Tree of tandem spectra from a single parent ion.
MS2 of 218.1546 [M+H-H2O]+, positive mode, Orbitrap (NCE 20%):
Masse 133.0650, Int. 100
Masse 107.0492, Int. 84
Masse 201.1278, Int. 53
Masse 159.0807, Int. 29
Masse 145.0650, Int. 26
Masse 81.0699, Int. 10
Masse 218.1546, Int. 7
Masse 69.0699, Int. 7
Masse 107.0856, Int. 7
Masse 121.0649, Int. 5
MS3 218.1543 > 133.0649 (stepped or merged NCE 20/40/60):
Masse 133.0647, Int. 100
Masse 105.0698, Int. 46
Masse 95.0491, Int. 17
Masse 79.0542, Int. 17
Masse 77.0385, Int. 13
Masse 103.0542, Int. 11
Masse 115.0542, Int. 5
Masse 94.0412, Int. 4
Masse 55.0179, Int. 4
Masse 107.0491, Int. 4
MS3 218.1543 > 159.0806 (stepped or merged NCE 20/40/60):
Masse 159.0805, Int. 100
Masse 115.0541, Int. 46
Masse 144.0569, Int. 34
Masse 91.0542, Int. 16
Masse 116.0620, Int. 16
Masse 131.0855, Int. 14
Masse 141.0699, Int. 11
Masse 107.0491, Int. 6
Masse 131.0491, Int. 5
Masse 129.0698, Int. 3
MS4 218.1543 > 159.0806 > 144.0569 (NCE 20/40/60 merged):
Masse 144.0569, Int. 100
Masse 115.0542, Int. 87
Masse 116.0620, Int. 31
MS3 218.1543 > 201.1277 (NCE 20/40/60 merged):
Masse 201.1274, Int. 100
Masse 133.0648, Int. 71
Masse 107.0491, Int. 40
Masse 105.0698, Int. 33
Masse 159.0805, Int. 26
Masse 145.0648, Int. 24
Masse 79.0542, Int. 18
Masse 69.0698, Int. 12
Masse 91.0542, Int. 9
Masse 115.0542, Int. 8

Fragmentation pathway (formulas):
C14H20NO+ -(C5H11N)-> C9H9O+
C14H20NO+ -(C3H9N)-> C11H11O+ -(CH3)-> C10H8O+
C14H20NO+ -(H3N)-> C14H17O+
{"formula": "C14H21NO2", "smiles": "NCC(c1ccc(O)cc1)C1(O)CCCCC1"}
